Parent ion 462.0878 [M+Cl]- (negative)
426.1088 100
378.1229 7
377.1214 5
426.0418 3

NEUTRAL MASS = 427.1177
FORMULA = C19H20F3N3O3S
GROUPS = amide; sulfonamide; benzene ring; pyridine; piperidine; trifluoromethyl
SMILES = O=C(c1ccncc1)N1CCC(CNS(=O)(=O)c2ccc(C(F)(F)F)cc2)CC1
INSTRUMENT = Orbitrap ID-X
COLLISION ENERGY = 15% (normalized)
